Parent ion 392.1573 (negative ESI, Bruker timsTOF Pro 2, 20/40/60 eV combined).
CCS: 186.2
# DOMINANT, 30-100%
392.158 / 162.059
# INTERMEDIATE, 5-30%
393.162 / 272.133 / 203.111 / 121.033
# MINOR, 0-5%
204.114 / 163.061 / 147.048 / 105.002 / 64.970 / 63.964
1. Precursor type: [M-H]-
2. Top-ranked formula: C17H31NO5S2
3. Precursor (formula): C17H30NO5S2-
4. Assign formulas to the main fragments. 272.133 C13H22NO3S-; 203.111 C10H19O2S-; 162.059 C6H12NO2S-; 121.033 C4H9O2S-; 63.964 O2S-
5. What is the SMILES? CC(C)C(C(=O)N1CCC(C)S(=O)(=O)CC1)S(=O)(=O)C1CCCCC1
6. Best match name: 4-[2-(cyclohexanesulfonyl)-3-methylbutanoyl]-7-methyl-1lambda6,4-thiazepane-1,1-dione
